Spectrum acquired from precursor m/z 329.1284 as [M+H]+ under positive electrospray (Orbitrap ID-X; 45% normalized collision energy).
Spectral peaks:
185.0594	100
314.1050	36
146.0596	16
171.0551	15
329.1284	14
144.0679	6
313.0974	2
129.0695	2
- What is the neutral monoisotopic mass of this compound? 328.1212
- Parent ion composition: C21H17N2O2+
- Which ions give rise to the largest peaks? 314.1050 C20H14N2O2+, 185.0594 C12H9O2+, 171.0551 C10H7N2O+, 144.0679 C9H8N2+
- Interpret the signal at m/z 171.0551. C10H7N2O+
- What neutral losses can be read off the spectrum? CH3 (a methyl radical) to 314.1050
- Empirical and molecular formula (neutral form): C21H16N2O2
- Rings/DBs: 15
- Annotated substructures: amide; methoxy; benzene ring; pyridine
- Top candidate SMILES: c1c(C(=O)Nc2cccc3ncccc23)c(OC)cc2ccccc12
